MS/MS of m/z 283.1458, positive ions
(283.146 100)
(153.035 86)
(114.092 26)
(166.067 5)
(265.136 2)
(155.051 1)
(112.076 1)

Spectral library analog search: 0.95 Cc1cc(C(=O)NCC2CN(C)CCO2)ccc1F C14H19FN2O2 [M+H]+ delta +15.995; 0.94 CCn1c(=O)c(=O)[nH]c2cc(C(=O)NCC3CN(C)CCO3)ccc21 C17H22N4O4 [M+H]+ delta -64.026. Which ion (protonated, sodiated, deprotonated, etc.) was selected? [M+H]+. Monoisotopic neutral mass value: 282.1380. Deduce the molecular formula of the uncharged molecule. C14H19FN2O3. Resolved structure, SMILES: COc1ccc(F)cc1C(=O)NCC1CN(C)CCO1. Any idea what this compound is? 5-fluoro-2-methoxy-N-[(4-methylmorpholin-2-yl)methyl]benzamide. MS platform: Bruker timsTOF Pro 2. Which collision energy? 20 eV. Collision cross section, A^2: 171.1.
